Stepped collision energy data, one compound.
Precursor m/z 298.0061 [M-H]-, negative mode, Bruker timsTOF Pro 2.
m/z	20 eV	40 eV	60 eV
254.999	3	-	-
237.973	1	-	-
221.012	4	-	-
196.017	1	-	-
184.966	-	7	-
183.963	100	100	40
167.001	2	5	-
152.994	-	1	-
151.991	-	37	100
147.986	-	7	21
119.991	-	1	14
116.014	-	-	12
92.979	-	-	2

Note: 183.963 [C7H3ClNOS-] is the top peak at low CE, replaced by 151.991 [C7H3ClNO-] once the energy is high.
Q: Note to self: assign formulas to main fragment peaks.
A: 183.963 C7H3ClNOS-; 151.991 C7H3ClNO-; 147.986 C7H2NOS-; 119.991 C6H2NS-; 116.014 C7H2NO-
Q: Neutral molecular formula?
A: C11H10ClN3O3S
Q: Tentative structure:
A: NC(=O)NC(=O)CCSc1nc2ccc(Cl)cc2o1
